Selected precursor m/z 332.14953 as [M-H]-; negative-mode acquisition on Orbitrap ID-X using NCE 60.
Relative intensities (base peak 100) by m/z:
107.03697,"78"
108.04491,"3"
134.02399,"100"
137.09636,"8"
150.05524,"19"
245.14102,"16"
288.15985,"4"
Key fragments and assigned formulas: 150.05524 C8H8NO2-, 134.02399 C7H4NO2-, 107.03697 C6H5NO-. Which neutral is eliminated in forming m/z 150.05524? C10H14O3. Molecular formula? C18H23NO5. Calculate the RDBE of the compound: 8. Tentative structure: C1(CCC(=O)Nc2ccc(OC(C)=O)cc2C(=O)O)CCCCC1. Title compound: 5-(acetyloxy)-2-[(3-cyclohexylpropanoyl)amino]benzoic acid.
